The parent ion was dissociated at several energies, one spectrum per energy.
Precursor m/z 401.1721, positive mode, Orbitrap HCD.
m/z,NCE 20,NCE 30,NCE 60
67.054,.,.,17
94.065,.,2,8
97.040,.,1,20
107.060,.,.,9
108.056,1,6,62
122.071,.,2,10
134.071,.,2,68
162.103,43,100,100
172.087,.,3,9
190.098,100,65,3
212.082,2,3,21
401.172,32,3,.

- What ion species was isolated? [M+H]+
- Formula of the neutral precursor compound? C22H20N6O2
- Putative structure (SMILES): c1cncc(Oc2ccc(-c3noc(C4CCCN(c5cnccn5)C4)n3)cc2)c1
